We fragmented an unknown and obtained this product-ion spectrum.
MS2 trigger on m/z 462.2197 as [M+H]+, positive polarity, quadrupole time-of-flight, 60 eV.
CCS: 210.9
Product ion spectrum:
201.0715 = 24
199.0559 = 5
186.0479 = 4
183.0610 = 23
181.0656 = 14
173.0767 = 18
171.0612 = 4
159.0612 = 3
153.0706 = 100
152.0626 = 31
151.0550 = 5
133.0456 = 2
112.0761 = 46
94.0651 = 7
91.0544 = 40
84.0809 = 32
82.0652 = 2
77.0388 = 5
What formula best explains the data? C27H28FN3O3. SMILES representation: O=C(NCc1ccccc1)C1CCN(C(=O)NCc2ccccc2Oc2ccc(F)cc2)CC1.
